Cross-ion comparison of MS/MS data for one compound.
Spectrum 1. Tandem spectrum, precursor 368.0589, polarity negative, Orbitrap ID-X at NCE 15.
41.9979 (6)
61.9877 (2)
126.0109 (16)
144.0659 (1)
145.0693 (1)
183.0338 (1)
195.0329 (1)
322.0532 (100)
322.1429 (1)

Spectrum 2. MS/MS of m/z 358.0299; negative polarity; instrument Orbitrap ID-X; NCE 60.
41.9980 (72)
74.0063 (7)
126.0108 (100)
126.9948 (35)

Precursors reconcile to 323.0607 from 368.0589 as [M+HCOO]-, 323.0605 from 358.0299 as [M+Cl]-.
Question: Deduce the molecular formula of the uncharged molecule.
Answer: C13H14ClN5OS
Question: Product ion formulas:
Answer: from the [M+Cl]- precursor, 41.9980 CNO-
Question: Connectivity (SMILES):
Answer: Cc1nnc(N2CC(NC(=O)Nc3cccc(Cl)c3)C2)s1
